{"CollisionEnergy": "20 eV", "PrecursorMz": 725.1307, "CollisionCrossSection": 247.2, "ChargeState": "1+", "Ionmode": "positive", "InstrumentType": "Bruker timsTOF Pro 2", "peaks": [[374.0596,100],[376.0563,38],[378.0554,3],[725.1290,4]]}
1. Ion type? [2M+Na]+
2. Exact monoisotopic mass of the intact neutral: 351.0696
3. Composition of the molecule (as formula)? C17H18ClNO3S
4. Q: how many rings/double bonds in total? 9
